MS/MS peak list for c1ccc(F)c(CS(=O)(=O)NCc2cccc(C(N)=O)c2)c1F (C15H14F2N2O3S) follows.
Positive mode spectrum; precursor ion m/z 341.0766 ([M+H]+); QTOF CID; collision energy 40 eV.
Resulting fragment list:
127.0360 100
105.0578 34
134.0606 28
217.0831 13
324.0512 11
180.0121 9
104.0493 5
119.0502 3
CCS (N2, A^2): 172.4
